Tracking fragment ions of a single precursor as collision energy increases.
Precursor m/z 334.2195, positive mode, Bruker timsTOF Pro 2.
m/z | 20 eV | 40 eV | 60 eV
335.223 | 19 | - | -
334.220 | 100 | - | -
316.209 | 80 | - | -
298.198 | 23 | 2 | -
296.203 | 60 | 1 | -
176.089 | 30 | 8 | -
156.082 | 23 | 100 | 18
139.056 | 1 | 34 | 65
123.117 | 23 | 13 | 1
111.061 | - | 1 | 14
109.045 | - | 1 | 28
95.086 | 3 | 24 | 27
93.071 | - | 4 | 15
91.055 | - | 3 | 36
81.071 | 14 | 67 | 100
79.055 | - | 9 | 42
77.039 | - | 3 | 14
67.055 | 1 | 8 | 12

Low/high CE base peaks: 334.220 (C17H30F2NO3+) / 81.071 (C6H9+).
adduct	[M+H]+
formula	C17H29F2NO3
smiles	O=C(NC(CCO)C1CCCCC1)C(F)(F)C1(O)CCCCC1
